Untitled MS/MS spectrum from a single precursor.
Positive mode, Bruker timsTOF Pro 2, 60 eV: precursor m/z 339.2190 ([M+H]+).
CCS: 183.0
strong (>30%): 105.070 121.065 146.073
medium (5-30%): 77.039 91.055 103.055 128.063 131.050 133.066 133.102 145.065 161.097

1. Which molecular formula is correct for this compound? C20H26N4O
2. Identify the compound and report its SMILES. Cc1ccc2c(c1)C(NC1CCN(c3ncccn3)CC1)CCCO2
